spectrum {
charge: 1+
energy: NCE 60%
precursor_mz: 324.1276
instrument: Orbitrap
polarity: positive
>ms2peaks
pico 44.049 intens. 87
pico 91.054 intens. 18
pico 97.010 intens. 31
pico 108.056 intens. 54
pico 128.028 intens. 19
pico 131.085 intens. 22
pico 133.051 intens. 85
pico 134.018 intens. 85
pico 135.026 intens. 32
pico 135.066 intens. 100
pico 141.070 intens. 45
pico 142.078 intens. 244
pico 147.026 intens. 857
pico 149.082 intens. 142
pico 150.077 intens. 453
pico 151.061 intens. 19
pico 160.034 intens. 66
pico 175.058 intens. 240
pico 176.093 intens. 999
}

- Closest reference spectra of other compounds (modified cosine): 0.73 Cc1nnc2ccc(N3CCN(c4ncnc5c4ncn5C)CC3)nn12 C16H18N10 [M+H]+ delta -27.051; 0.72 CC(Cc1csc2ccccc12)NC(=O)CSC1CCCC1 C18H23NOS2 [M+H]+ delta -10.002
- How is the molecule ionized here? [M+H]+
- Suggest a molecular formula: C17H17N5S
- Peak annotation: 176.093 C8H10N5+, 175.058 C11H11S+, 150.077 C6H8N5+, 147.026 C9H7S+, 135.066 C6H7N4+
- Best-matching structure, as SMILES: CC(Cc1csc2ccccc12)Nc1ncnc2c1ncn2C
